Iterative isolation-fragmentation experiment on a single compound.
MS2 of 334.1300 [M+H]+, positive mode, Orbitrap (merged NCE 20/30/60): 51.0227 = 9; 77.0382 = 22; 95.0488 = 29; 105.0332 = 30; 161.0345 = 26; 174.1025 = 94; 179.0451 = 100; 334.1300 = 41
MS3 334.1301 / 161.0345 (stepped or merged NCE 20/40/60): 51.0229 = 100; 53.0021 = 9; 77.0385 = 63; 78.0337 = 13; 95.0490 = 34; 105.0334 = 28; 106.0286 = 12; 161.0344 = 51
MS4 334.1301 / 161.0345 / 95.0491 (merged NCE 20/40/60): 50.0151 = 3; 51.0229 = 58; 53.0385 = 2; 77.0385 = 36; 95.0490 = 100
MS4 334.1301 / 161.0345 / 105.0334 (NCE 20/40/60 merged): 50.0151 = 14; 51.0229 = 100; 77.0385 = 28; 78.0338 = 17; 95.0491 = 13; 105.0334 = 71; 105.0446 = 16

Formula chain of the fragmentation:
C18H16N5O2+, minus C10H11N3 gives C8H5N2O2+, minus CN2O gives C7H5O+
{"formula": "C18H15N5O2", "smiles": "Cc1ccn(-c2cccc(NC(=O)c3cc(-c4ccoc4)n[nH]3)c2)n1"}
